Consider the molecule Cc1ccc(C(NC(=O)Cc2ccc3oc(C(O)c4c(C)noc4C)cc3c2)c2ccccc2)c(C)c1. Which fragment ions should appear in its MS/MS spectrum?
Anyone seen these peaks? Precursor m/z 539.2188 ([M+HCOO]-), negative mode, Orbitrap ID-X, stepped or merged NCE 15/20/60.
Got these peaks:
44.9977 [0.40], 137.0476 [0.09], 195.0683 [0.08] [C13H9NO-], 223.0621 [0.06], 256.0965 [0.08] [C15H14NO3-], 493.2112 [1.00] [C31H29N2O4-]
